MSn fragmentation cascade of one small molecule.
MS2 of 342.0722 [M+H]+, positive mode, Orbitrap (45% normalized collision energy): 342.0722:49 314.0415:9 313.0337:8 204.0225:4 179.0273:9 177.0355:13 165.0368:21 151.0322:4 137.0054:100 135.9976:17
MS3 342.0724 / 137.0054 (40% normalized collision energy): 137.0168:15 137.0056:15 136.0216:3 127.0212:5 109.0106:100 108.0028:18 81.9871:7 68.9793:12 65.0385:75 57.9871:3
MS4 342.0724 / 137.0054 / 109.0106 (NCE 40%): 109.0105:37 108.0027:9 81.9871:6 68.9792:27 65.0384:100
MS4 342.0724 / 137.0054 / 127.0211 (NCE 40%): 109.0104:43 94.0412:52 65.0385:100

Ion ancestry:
C17H16N3OS2+, minus C10H11N3S gives C7H5OS+, minus CO gives C6H5S+
What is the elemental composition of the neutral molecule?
C17H15N3OS2
Molecular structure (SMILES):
CCSc1ccc(C(=O)Nc2nc(-c3cccnc3)cs2)cc1
